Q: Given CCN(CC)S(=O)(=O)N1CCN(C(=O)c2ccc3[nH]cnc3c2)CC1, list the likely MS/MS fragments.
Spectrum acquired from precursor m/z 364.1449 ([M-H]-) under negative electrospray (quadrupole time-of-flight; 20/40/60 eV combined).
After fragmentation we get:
m_z: [116.0377, 130.0534, 170.0354, 172.0519, 184.0521, 185.0594, 227.0945, 364.1460]
intensity: [5, 4, 3, 13, 12, 17, 96, 100]
